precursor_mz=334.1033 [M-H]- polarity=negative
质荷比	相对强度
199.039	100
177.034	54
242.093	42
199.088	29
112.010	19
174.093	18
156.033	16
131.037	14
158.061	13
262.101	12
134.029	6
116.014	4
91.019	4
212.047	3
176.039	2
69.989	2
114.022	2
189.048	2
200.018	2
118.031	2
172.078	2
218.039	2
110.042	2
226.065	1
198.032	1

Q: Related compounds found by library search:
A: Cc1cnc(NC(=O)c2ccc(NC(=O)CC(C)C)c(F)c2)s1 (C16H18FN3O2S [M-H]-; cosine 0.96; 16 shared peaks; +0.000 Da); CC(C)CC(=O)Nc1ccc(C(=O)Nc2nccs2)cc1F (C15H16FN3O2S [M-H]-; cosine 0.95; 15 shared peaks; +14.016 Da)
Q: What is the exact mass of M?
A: 335.1104
Q: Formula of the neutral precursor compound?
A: C16H18FN3O2S
Q: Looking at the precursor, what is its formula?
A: C16H17FN3O2S-
Q: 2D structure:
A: Cc1csc(NC(=O)c2ccc(NC(=O)CC(C)C)c(F)c2)n1
Q: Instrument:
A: Bruker timsTOF Pro 2
Q: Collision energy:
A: 60 eV
Q: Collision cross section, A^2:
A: 187.2
